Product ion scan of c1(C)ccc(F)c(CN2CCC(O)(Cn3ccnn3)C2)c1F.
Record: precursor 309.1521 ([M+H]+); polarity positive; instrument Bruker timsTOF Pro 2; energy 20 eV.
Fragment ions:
strong (>30%): 309.1528 [C15H19F2N4O+] 141.0516 [C8H7F2+]
medium (5-30%): 222.1094 [C13H14F2N+] 240.1200 [C13H16F2NO+] 224.1249 [C13H16F2N+] 170.0781 [C9H10F2N+]
weak (<5%): 281.1469 220.0935 [C13H12F2N+]
CCS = 165.6
